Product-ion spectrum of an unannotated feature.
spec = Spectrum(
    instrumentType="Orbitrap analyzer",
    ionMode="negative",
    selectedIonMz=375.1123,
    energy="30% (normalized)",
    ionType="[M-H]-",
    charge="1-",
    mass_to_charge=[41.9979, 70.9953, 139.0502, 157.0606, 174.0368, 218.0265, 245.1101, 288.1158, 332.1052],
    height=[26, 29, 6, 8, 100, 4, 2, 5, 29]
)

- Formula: C17H20N4O4S
- Structure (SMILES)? c1ccc(-c2nc(C)c(C(=O)NC(CCCNC(N)=O)C(=O)O)s2)cc1
- Name: EiM08-03954
